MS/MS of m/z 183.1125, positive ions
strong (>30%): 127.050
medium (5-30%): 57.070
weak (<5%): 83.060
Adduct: [M+H]+. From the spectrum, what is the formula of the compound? C9H14N2O2. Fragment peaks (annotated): 127.050 C5H7N2O2+; 83.060 C4H7N2+; 57.070 C4H9+. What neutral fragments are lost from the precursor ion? C4H8 (butene) to 127.050. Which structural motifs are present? carboxylic acid; pyrazole. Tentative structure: Cc1c(C(=O)O)cnn1C(C)(C)C. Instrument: Orbitrap ID-X. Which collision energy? NCE 20.
